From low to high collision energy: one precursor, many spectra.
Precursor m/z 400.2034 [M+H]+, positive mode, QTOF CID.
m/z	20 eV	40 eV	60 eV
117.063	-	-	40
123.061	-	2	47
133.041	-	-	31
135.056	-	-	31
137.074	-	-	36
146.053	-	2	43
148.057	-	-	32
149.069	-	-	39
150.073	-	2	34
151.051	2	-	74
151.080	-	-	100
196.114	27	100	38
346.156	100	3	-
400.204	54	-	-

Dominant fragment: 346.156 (C18H21FN3O3+) at low energy, 151.080 (C9H10FN+) at high energy.
1. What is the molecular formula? C22H26FN3O3
2. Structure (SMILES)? Cc1cc(C2CN(C(=O)NCc3ccnc(OCC4CC4)c3)CCO2)ccc1F
